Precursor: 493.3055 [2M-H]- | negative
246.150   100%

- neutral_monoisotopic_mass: 247.1572
- From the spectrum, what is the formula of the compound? C15H21NO2
- Instrument: Bruker timsTOF Pro 2
- Which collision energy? 20 eV
- Collision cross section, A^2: 227.7
